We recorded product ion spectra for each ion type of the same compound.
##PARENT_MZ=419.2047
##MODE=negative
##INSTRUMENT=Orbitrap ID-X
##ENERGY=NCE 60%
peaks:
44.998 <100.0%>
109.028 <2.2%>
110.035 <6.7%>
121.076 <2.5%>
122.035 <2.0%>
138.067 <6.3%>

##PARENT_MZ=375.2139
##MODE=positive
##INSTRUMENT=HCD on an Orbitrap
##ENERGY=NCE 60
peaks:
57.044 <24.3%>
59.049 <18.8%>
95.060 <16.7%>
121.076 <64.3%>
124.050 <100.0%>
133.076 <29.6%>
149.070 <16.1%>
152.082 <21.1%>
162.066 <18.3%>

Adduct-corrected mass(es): 374.2065 from 419.2047 as [M+HCOO]-, 374.2066 from 375.2139 as [M+H]+.
FORMULA	C18H26N6O3
FRAGMENTS	from the [M+HCOO]- precursor, 138.067 C6H8N3O-, 110.035 C4H4N3O-
SMILES	N1(CCOC)C(=O)CC(CNc2cc(OCC)ncn2)C1c1cnn(C)c1
